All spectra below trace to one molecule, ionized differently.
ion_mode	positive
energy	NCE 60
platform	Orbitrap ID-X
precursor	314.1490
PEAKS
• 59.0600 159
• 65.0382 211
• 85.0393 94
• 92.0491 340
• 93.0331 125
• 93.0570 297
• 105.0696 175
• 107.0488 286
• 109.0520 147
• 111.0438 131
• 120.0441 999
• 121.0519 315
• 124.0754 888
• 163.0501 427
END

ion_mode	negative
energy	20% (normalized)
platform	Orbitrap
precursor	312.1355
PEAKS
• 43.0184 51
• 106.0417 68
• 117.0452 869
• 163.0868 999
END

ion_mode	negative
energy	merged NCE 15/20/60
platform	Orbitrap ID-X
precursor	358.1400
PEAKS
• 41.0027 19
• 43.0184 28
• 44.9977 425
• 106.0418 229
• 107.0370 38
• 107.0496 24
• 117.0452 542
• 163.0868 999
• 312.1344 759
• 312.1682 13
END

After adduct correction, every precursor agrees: 313.1417 from 314.1490 as [M+H]+; 313.1428 from 312.1355 as [M-H]-; 313.1418 from 358.1400 as [M+HCOO]-.
1. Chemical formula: C17H19N3O3
2. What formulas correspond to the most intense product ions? from the [M-H]- precursor, 117.0452 C7H5N2-, 43.0184 C2H3O-
3. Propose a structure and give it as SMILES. c1ccc(OCC)c(C=NNC(=O)Nc2ccc(OC)cc2)c1
4. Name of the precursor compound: (2E)-2-(2-ethoxybenzylidene)-N-(4-methoxyphenyl)hydrazinecarboxamide
